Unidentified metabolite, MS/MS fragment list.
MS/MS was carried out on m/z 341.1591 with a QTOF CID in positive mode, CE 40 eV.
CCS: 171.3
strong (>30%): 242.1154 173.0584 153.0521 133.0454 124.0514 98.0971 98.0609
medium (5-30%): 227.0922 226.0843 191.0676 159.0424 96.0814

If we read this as [M+H]+, the neutral should be 341.1591 - 1.0073 = 340.1518 Da.
Accurate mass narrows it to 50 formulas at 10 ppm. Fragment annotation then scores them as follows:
C16H19F3N4O +2.1 ppm, 94%
C14H16N10O +2.8 ppm, 91%
C18H20N4O3 -5.0 ppm, 91%
C14H16N10O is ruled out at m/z 133.0454, a fragment that C16H19F3N4O explains as C9H6F+.
C16H19F3N4O explains the most fragment signal, so it is taken as the formula (+2.1 ppm, 8 rings plus double bonds).
What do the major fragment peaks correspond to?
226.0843 C12H11F3N+, loss of C4H9N3O
173.0584 C9H8F3+, loss of C7H12N4O
159.0424 C8H6F3+, loss of C8H14N4O
133.0454 C9H6F+, loss of C7H14F2N4O
124.0514 C5H6N3O+, loss of C11H14F3N
98.0609 C5H8NO+, loss of C11H12F3N3
Substructure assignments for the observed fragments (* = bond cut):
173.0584 *CCc1ccc(C(F)(F)F)cc1
159.0424 *Cc1ccc(C(F)(F)F)cc1
124.0514 *C(=O)c1nnn(C)c1C
98.0609 *CCN(CC)C(*)=O
Spectrum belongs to N-ethyl-1,5-dimethyl-N-{2-[4-(trifluoromethyl)phenyl]ethyl}-1H-1,2,3-triazole-4-carboxamide (C16H19F3N4O); structure given as CCN(CCc1ccc(C(F)(F)F)cc1)C(=O)c1nnn(C)c1C.
